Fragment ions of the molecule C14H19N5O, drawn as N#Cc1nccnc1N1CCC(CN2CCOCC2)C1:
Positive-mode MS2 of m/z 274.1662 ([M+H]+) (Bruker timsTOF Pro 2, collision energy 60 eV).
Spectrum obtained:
77.0138 105
79.0296 392
100.0761 999
104.0247 380
105.0451 99
106.0403 152
116.0499 102
132.0562 214
133.0524 509
143.0611 141
145.0640 126
159.0692 167
169.0637 95
170.0727 92
171.0678 394
185.0822 94
